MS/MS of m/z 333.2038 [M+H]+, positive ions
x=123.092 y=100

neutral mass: 332.1961
formula: C16H24N6O2
fragments: 123.092 C7H11N2+
groups: amide, tertiary amine, pyrrolidine, pyrazole
name: N-[3-(3-methyl-1,2,4-oxadiazol-5-yl)-1-[(1,3,5-trimethyl-1H-pyrazol-4-yl)methyl]pyrrolidin-3-yl]acetamide
smiles: CC(=O)NC1(c2nc(C)no2)CCN(Cc2c(C)nn(C)c2C)C1
instrument: Bruker timsTOF Pro 2
collision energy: 20 eV
ccs: 181.2
